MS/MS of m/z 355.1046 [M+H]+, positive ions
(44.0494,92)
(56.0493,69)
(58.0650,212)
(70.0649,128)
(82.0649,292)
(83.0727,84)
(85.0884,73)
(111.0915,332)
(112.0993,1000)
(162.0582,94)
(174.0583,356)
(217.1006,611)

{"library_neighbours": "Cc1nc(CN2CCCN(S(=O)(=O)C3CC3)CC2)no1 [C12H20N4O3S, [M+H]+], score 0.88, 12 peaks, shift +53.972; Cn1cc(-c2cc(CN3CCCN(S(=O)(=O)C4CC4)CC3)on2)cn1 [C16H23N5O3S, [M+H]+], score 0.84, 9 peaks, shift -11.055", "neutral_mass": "354.0973", "formula": "C12H17F3N4O3S", "fragments": "217.1006 C9H17N2O2S+, 174.0583 C7H12NO2S+, 112.0993 C6H12N2+", "smiles": "O=S(=O)(C1CC1)N1CCCN(Cc2nnc(C(F)(F)F)o2)CC1", "instrument": "Orbitrap ID-X", "collision_energy": "NCE 60"}
